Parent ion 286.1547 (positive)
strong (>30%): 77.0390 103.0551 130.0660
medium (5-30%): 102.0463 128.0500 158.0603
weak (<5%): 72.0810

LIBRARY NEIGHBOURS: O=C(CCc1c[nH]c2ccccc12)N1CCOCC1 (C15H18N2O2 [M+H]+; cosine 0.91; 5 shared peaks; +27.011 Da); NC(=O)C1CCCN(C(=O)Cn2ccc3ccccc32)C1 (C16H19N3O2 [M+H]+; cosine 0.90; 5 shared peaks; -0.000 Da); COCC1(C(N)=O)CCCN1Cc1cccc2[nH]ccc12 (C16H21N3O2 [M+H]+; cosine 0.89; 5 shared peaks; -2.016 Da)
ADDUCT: [M+H]+
FORMULA: C16H19N3O2
FRAGMENTS: 158.0603 C10H8NO+; 130.0660 C9H8N+; 128.0500 C9H6N+; 77.0390 C6H5+; 72.0810 C4H10N+
DIAGNOSTIC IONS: 77.0390 = phenyl
RDBE: 9
SMILES: Cn1ccc2c(C(=O)NCC(=O)N3CCCC3)cccc21
INSTRUMENT: Bruker timsTOF Pro 2
COLLISION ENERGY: 60 eV
CCS: 168.6
